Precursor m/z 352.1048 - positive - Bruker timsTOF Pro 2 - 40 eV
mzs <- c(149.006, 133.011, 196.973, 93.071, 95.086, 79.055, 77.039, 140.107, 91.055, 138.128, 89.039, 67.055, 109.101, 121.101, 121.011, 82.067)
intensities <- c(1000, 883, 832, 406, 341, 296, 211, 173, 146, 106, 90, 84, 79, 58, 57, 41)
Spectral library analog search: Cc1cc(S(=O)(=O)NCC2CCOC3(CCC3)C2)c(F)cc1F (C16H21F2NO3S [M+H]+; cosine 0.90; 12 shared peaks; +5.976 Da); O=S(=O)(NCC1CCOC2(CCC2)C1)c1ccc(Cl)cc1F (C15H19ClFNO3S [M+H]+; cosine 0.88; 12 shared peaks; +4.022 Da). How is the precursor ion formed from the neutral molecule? [M+H]+. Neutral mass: 351.0963. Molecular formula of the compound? C17H21NO3S2. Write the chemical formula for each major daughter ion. 196.973 C8H5O2S2+, 140.107 C8H14NO+, 133.011 C8H5S+, 95.086 C7H11+, 93.071 C7H9+, 91.055 C7H7+, 79.055 C6H7+, 77.039 C6H5+. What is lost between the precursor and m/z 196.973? C9H17NO. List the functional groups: sulfonamide; benzene ring; thiophene. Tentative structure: O=S(=O)(NCC1CCOC2(CCC2)C1)c1csc2ccccc12.
